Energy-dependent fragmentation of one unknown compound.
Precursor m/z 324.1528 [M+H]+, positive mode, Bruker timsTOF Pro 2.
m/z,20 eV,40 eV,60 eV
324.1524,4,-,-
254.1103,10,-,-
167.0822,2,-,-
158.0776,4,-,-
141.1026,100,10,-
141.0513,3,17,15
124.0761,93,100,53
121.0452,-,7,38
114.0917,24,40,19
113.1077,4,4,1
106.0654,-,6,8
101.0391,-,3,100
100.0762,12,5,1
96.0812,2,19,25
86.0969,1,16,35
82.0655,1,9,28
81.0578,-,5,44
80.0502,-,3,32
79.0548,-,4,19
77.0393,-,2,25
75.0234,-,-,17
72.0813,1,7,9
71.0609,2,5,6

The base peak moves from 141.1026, C7H13N2O+, at the lowest energy to 101.0391, C8H5+, at the highest.
fragments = 141.1026 C7H13N2O+, 141.0513 C8H7F2+, 124.0761 C7H10NO+, 121.0452 C8H6F+, 101.0391 C8H5+, 96.0812 C6H10N+, 82.0655 C5H8N+, 81.0578 C5H7N+
formula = C16H19F2N3O2
smiles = Cc1noc(C(C)C)c1NC(=O)NCCc1cc(F)cc(F)c1
name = 1-[2-(3,5-difluorophenyl)ethyl]-3-[3-methyl-5-(propan-2-yl)-1,2-oxazol-4-yl]urea
